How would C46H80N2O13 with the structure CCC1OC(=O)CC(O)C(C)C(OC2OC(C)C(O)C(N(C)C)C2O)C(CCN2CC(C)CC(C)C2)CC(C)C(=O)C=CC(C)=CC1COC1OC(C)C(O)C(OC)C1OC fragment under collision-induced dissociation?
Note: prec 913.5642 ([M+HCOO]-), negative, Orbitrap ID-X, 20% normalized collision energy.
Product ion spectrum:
over 30%: 116.0713 [C5H10NO2-] | 5 to 30%: 190.1077 [C8H16NO4-] 222.1853 | up to 5%: 59.0135 [C2H3O2-]
